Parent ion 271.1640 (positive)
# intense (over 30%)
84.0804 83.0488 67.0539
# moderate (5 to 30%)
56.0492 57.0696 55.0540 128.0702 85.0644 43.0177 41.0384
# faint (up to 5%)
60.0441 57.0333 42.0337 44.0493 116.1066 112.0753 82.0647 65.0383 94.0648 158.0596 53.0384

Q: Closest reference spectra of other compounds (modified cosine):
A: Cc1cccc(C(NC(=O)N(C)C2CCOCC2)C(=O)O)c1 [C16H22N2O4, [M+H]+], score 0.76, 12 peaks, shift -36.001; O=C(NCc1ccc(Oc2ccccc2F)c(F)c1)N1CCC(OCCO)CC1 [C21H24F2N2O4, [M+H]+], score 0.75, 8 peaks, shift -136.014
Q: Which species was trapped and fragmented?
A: [M+H]+
Q: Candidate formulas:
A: C12H25F2O2P (+2.6 ppm), C11H24F2N2OS (-3.8 ppm), C11H21F3N2O2 (+4.5 ppm), C13H22N2O4 (-4.6 ppm); 8 CHNOPSFCl formulas within 5 ppm
Q: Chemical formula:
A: C13H22N2O4
Q: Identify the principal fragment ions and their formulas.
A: 128.0702 C6H10NO2+, 85.0644 C5H9O+, 84.0804 C5H10N+, 83.0488 C5H7O+, 67.0539 C5H7+, 57.0696 C4H9+, 56.0492 C3H6N+, 55.0540 C4H7+
Q: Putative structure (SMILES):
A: C(=O)(N1CCCC(C(=O)O)C1)N(C)C1CCOCC1
Q: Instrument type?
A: Orbitrap ID-X
Q: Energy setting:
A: NCE 60%
